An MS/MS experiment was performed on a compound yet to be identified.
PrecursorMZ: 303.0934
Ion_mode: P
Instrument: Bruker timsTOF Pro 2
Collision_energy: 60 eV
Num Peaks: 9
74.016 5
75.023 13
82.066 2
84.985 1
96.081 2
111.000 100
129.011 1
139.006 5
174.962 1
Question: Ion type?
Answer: [M+H]+
Question: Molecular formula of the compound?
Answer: C13H19ClN2O2S
Question: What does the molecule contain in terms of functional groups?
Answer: primary amine, sulfonamide, benzene ring, piperidine, aryl chloride
Question: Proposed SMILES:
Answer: CC(N)C1CCCN(S(=O)(=O)c2ccc(Cl)cc2)C1
